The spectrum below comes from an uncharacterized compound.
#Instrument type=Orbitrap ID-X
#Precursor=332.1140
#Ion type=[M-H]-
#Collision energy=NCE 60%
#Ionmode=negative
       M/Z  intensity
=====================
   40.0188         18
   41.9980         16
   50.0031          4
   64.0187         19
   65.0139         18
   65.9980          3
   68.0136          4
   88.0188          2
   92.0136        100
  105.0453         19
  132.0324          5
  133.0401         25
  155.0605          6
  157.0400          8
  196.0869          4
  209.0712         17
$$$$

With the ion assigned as [M-H]-, the free molecule has mass 332.1140 + 1.0073 = 333.1213.
Tolerance 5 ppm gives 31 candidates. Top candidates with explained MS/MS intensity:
C10H19N7O4S -1.9 ppm, 95%
C11H20N5O5P +3.2 ppm, 95%
C18H15N5O2 -3.9 ppm, 100%
C9H17FN9O2P -4.2 ppm, 100%
C10H17ClFN9O -4.8 ppm, 98%
Candidate C18H15N5O2 preferred (-3.9 ppm, RDBE 14); candidates such as C9H17FN9O2P achieve the same coverage only with more heteroatom kinds.
Product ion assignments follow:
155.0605 C10H7N2-, loss of C8H7N3O2
133.0401 C7H5N2O-, loss of C11H9N3O
105.0453 C6H5N2-, loss of C12H9N3O2
65.0139 C3HN2-, loss of C15H13N3O2
64.0187 C4H2N-, loss of C14H12N4O2
50.0031 C3N-, loss of C15H14N4O2
41.9980 CNO-, loss of C17H14N4O; cyanate
These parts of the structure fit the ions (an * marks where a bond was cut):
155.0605 *c1cccc(-n2ccc(C)n2)c1
133.0401 *c1cc(-c2ccoc2)n[nH]1
Confirmed: Cc1ccn(-c2cccc(NC(=O)c3cc(-c4ccoc4)n[nH]3)c2)n1 (C18H15N5O2).
